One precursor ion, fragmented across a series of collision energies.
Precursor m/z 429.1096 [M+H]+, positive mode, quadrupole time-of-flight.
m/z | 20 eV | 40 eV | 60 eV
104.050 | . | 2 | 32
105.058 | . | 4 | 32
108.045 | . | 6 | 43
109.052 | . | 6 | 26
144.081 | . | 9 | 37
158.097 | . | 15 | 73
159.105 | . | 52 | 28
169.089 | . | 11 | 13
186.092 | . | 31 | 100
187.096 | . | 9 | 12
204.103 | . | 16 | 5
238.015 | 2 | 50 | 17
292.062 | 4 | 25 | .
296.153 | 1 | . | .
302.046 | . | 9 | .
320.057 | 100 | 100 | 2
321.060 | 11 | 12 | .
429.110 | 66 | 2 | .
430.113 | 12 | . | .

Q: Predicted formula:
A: C19H19F3N2O4S
Q: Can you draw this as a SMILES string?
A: c1(O)ccc(NC(=O)C2CCN(c3ccccc3S(=O)(=O)C(F)(F)F)CC2)cc1
